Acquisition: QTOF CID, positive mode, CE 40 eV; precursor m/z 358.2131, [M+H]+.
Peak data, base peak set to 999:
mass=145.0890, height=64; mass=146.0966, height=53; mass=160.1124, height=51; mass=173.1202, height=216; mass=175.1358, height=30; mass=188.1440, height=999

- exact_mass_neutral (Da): 357.2052
- Which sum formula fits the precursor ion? C20H28N3O3+
- Annotate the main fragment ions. 188.1440 C13H18N+, 173.1202 C12H15N+, 160.1124 C11H14N+, 146.0966 C10H12N+, 145.0890 C10H11N+
- What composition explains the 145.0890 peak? C10H11N+
- To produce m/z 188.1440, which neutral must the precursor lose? C7H10N2O3
- Molecular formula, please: C20H27N3O3
- Calc. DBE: 9
- Which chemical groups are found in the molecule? methoxy, aniline nitrogen, benzene ring
- Proposed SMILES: COC1(c2nnc(CN3CCCc4cccc(C(C)C)c43)o2)CCOC1
